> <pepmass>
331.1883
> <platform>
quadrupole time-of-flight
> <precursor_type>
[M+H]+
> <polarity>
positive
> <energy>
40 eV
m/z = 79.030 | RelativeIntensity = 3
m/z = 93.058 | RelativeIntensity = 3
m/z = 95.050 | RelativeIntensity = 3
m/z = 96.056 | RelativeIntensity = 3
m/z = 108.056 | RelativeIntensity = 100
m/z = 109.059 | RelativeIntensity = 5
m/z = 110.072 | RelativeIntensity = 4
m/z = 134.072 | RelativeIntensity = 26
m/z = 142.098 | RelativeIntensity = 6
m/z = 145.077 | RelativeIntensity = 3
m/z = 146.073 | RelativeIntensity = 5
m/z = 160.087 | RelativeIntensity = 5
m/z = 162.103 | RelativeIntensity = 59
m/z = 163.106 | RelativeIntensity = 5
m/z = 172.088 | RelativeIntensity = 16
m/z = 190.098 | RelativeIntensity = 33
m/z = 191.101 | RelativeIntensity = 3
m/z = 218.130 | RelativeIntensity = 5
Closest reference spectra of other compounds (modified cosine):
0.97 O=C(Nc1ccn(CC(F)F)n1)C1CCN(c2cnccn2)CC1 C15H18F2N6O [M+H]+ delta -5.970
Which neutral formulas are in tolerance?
C16H22N6O2 (+1.8 ppm), C12H27FN2O7 (+2.4 ppm), C21H24F2O (+4.5 ppm), C13H26N6O2S (-8.4 ppm); 38 CHNOPSFCl formulas within 10 ppm
Formula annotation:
C16H22N6O2
Compound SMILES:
COCCn1ccc(NC(=O)C2CCN(c3cnccn3)CC2)n1
Can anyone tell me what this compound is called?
N-[1-(2-methoxyethyl)-1H-pyrazol-3-yl]-1-(pyrazin-2-yl)piperidine-4-carboxamide
